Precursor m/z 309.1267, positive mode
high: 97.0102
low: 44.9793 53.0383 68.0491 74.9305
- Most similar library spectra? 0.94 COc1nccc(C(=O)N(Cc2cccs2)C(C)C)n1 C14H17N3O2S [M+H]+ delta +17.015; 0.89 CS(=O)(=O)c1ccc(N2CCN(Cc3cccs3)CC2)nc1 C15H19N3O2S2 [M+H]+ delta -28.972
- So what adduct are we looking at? [M+H]+
- Formulas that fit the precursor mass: C15H20N2O3S (-0.1 ppm), C9H19F3N2O6 (-0.3 ppm), C13H22F2N2S2 (+0.6 ppm), C18H16F4 (+2.0 ppm), C8H17FN8O2S (+4.9 ppm); 20 CHNOPSFCl formulas within 5 ppm
- Formula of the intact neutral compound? C15H20N2O3S
- Fragmentation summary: 97.0102 C5H5S+
- Structure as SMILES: COCCN(Cc1ccsc1)C(=O)Cc1c(C)noc1C
- Instrument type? Orbitrap ID-X
- Collision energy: NCE 60%
